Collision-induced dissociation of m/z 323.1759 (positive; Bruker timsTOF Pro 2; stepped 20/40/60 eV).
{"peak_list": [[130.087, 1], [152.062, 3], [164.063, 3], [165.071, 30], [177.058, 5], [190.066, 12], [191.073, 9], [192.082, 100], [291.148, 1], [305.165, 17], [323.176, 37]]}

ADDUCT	[M+H]+
NEUTRAL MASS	322.1681
PRECURSOR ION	C20H23N2O2+
FRAGMENTS	305.165 C20H21N2O+, 192.082 C14H10N+, 165.071 C13H9+
NEUTRAL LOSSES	H2O (water) to 305.165
FORMULA	C20H22N2O2
RDBE	11
GROUPS	alcohol; methoxy; tertiary amine; nitrile; benzene ring; pyrrolidine
SMILES	COC1CC(CO)N(Cc2ccc(-c3ccccc3C#N)cc2)C1
